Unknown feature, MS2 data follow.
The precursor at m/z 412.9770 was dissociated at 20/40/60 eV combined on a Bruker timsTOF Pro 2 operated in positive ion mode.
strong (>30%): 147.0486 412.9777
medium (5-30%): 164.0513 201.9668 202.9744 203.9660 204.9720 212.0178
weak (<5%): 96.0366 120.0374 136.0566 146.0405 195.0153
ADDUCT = [M+H]+
NEUTRAL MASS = 411.9693
PRECURSOR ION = C16H12BrF2N2O2S+
FRAGMENTS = 212.0178 C9H7FNO2S+
FORMULA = C16H11BrF2N2O2S
RDBE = 11
GROUPS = aniline nitrogen, sulfonamide, benzene ring, pyridine, aryl fluoride, aryl bromide
NAME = N-(4-bromo-2-fluorophenyl)-6-fluoro-N-methylquinoline-3-sulfonamide
SMILES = CN(c1ccc(Br)cc1F)S(=O)(=O)c1cnc2ccc(F)cc2c1
